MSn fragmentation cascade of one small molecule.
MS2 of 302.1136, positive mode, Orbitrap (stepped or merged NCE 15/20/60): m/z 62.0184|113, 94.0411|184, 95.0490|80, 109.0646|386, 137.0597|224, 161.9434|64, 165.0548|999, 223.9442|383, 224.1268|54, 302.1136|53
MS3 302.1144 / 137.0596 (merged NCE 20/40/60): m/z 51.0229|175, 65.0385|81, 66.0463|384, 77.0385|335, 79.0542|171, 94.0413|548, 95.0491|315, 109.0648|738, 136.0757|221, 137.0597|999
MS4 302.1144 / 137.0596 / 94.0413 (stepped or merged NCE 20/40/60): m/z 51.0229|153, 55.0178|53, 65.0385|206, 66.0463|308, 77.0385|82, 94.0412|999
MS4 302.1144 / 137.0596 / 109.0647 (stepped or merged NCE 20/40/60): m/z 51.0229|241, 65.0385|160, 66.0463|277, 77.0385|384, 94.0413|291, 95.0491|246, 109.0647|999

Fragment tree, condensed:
C15H16N3O4+, minus C7H7N3O2 gives C8H9O2+, minus C2H3O gives C6H6O+
C15H16N3O4+, minus C7H7N3O2 gives C8H9O2+, minus CO gives C7H9O+
1. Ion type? [M+H]+
2. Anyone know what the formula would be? C15H15N3O4
3. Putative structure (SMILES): COc1ccc(C(NC(=O)c2cc(C)ncn2)C(=O)O)cc1
